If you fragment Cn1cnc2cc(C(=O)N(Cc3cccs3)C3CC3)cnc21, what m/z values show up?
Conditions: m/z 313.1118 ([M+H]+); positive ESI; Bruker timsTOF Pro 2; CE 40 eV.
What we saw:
high [> 30 %] | 133.064; 201.078
mid [5–30 %] | 132.056; 147.080; 160.052; 160.088; 161.095; 188.082
CCS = 177.6
